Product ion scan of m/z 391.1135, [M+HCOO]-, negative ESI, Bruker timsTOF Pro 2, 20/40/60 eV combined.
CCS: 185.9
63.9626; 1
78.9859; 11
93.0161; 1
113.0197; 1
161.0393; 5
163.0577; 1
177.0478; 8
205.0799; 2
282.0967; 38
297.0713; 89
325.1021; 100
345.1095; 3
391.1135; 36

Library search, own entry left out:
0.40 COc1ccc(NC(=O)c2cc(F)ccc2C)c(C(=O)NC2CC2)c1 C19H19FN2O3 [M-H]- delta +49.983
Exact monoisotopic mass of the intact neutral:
346.1163
Formula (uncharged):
C15H20F2N2O3S
Which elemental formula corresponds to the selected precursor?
C16H21F2N2O5S-
Write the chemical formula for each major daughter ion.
325.1021 C15H18FN2O3S-, 297.0713 C13H14FN2O3S-, 78.9859 CH3O2S-
Name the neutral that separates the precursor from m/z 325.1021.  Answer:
CH3FO2
Tentative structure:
CS(=O)(=O)CCCNC(=O)NC1(c2ccc(F)cc2F)CCC1
